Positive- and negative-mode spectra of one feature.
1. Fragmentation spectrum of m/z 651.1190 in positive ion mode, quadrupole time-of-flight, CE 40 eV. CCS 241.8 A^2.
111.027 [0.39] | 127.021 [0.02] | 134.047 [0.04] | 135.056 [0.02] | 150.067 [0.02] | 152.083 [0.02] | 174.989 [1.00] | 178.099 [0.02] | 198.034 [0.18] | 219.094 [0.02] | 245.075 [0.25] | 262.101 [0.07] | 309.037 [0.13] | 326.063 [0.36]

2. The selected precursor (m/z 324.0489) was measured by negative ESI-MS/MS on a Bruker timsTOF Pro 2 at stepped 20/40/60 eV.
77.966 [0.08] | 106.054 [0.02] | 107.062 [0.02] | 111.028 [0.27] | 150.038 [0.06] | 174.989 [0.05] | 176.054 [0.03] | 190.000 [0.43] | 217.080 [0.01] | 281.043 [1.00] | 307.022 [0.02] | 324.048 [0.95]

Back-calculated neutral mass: 325.0559 from 651.1190 as [2M+H]+; 325.0562 from 324.0489 as [M-H]-.
formula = C13H15N3O3S2
fragments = from the [M-H]- precursor, 281.043 C12H13N2O2S2-, 190.000 C6H8NO2S2-, 174.989 C6H7O2S2-, 111.028 C6H7S-, 77.966 NO2S-
smiles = CCc1ccc(S(=O)(=O)Nc2cccc(NC(N)=O)c2)s1
